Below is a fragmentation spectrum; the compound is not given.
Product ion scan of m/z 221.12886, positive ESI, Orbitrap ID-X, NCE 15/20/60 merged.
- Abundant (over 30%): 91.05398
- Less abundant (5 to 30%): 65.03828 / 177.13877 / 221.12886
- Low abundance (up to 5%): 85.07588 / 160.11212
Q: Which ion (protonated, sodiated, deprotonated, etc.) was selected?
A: [M+H]+
Q: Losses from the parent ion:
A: CO2 (carbon dioxide) to 177.13877
Q: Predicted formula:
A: C12H16N2O2
Q: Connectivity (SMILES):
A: NC1CCN(C(=O)OCc2ccccc2)C1
